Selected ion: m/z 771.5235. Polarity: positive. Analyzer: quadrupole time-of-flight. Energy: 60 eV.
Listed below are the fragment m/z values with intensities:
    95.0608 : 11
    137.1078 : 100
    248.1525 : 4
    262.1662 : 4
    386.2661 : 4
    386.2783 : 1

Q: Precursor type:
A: [2M+H]+
Q: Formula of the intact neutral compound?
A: C20H31N7O
Q: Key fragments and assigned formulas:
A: 386.2661 C20H32N7O+, 262.1662 C13H20N5O+, 248.1525 C12H18N5O+, 137.1078 C8H13N2+, 95.0608 C5H7N2+
Q: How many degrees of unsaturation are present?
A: 9
Q: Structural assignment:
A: CNC(=O)c1nc(C)c(C)c(N2CCC(NCc3cn(C(C)C)nc3C)C2)n1
